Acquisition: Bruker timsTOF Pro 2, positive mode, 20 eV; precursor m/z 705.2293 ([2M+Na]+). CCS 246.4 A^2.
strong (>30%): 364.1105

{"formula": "C18H19N3O2S"}
